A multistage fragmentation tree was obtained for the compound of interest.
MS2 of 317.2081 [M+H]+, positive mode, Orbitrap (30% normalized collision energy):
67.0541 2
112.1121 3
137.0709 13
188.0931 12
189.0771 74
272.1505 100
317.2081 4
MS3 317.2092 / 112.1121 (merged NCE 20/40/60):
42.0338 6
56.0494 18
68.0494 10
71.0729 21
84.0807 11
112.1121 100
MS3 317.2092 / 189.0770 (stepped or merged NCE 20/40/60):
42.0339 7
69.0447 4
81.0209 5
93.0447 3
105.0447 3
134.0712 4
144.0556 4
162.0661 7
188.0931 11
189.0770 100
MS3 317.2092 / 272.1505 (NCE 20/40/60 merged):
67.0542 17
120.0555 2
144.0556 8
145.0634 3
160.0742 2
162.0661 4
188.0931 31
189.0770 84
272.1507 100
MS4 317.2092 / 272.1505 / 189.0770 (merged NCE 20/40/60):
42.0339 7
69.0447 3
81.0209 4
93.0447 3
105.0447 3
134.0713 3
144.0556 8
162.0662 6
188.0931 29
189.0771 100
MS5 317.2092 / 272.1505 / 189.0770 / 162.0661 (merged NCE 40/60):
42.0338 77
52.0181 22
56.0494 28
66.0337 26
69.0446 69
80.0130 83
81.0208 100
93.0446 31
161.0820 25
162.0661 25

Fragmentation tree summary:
C16H25N6O+, minus C9H11N5O gives C7H14N+
C16H25N6O+, minus C7H16N2 gives C9H9N4O+
C16H25N6O+, minus C2H7N gives C14H18N5O+, minus C5H9N gives C9H9N4O+, minus CHN gives C8H8N3O+
1. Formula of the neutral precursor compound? C16H24N6O
2. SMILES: Cc1nn(C)c(-n2cccn2)c1C(=O)NC1CCCC1N(C)C
